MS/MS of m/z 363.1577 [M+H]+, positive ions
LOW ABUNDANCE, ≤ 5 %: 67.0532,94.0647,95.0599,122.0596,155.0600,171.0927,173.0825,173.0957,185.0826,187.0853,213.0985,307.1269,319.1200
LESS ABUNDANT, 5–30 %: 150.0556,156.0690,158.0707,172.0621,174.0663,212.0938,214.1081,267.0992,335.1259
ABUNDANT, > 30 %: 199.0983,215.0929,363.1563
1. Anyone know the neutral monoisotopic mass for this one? 362.1491
2. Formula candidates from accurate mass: C18H31ClOS2 (-0.2 ppm), C13H23ClF4N4O (+2.1 ppm), C19H18N6O2 (+3.6 ppm), C13H29Cl2FN4S (+8.3 ppm); 89 CHNOPSFCl formulas within 10 ppm
3. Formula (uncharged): C19H18N6O2
4. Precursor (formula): C19H19N6O2+
5. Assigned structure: Cc1cc(C)n(-c2ccc(-c3noc(-c4noc5c4CCCC5)n3)cn2)n1
6. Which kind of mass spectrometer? Bruker timsTOF Pro 2
7. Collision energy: 40 eV
8. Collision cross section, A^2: 195.7
